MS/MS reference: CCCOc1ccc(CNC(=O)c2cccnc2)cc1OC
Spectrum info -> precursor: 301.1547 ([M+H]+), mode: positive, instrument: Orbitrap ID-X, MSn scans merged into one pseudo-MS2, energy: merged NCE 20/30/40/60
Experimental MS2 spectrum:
137.0595:100[C8H9O2+] 301.1551:79[C17H21N2O3+] 94.0412:31[C6H6O+] 66.0463:22 123.0551:20[C6H7N2O+] 122.0360:19[C7H6O2+] 179.1066:11[C11H15O2+] 80.0493:11[C5H6N+] 259.1078:11[C14H15N2O3+] 194.1175:9[C11H16NO2+] 152.0704:8[C8H10NO2+] 108.0441:8[C6H6NO+] 65.0385:6 106.0285:6[C6H4NO+] 135.0550:6[C7H7N2O+] 51.0229:5
